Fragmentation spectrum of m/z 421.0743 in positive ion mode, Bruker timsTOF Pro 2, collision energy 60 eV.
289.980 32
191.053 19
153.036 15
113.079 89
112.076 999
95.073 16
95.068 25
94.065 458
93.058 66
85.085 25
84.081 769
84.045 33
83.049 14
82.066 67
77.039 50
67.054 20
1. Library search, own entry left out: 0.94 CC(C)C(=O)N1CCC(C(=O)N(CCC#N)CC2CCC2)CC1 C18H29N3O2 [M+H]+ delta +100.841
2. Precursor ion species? [M+H]+
3. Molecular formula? C17H20BrF3N2O2
4. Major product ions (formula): 112.076 C6H10NO+, 94.065 C6H8N+, 93.058 C6H7N+, 84.081 C5H10N+, 82.066 C5H8N+
5. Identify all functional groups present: amide; benzene ring; piperidine; trifluoromethyl; aryl bromide
6. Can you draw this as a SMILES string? CC(C)C(=O)N1CCC(C(=O)Nc2ccc(Br)cc2C(F)(F)F)CC1
